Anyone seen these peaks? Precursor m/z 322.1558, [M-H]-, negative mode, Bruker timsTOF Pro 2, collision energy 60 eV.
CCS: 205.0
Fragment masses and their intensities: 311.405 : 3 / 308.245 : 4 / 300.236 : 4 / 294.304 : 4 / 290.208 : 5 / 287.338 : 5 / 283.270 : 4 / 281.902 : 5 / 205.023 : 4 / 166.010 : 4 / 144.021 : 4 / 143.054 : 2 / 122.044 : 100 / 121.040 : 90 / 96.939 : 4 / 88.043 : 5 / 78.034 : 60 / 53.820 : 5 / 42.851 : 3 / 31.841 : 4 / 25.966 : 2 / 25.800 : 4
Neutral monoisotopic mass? 323.1634
What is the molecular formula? C19H21N3O2
In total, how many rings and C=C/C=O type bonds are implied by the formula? 11
What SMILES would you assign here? Cc1cccc(C2(NC(=O)c3ccc(C(N)=O)nc3)CCCC2)c1
